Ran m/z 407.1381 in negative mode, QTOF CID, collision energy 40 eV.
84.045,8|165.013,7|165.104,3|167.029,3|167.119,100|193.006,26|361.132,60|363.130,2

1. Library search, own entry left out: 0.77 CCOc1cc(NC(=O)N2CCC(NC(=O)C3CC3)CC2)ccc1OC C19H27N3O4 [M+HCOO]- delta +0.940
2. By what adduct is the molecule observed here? [M+HCOO]-
3. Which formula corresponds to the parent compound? C19H23ClN2O3
4. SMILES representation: O=C(NC1CCN(C(=O)C2COc3ccc(Cl)cc3C2)CC1)C1CC1
